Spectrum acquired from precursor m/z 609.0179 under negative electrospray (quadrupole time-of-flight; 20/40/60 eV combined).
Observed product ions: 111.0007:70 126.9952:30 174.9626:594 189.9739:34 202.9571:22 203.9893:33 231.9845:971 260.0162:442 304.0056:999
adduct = [2M-H]-
neutral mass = 305.0125
formula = C11H12ClNO5S
groups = carboxylic acid, alcohol, sulfonamide, benzene ring, aryl chloride
smiles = O=C(O)c1ccc(S(=O)(=O)N2CCC2CO)cc1Cl
name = 2-chloro-4-{[2-(hydroxymethyl)azetidin-1-yl]sulfonyl}benzoic acid
